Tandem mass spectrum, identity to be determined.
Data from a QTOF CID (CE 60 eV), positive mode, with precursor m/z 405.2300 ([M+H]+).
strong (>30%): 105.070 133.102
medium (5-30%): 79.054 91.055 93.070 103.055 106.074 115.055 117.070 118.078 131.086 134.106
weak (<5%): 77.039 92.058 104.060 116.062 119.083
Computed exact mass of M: 404.2212
Molecular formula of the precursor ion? C24H29N4O2+
Formula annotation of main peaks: 133.102 C10H13+; 105.070 C8H9+; 91.055 C7H7+
Anyone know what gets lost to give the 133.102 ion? C14H16N4O2
Assigned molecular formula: C24H28N4O2
Which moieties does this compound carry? amide; benzene ring; pyrazole
What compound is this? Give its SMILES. CC(C)c1ccc(Cn2nccc2NC(=O)C(=O)NC(C)(C)c2ccccc2)cc1
